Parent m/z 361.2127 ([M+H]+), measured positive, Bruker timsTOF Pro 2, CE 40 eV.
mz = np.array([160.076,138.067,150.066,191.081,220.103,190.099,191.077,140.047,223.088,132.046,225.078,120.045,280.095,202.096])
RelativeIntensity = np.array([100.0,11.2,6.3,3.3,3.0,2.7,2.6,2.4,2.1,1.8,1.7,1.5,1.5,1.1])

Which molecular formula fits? C20H28N2O4
Give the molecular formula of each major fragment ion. 191.081 C10H11N2O2+; 160.076 C10H10NO+; 150.066 C9H10O2+; 138.067 C8H10O2+
Propose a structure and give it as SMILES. Cc1ccc(NC(=O)CC2(C(=O)O)CCCCCC2)c(C(=O)N(C)C)c1
Name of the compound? 1-({[2-(dimethylcarbamoyl)-4-methylphenyl]carbamoyl}methyl)cycloheptane-1-carboxylic acid
